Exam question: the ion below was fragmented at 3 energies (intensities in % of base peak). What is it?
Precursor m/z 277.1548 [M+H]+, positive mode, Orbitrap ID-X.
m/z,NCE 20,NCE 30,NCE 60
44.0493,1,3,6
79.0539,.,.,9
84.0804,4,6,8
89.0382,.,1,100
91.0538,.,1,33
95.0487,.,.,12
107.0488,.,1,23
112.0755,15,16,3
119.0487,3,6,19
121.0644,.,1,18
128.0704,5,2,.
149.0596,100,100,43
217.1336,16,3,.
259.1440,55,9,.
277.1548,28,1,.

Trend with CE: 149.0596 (C9H9O2+) dominant early, 89.0382 (C7H5+) dominant late.
- Chemical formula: C15H20N2O3
- Any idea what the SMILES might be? c1ccc(COC)cc1C(=O)NC1CCCN(C)C1=O
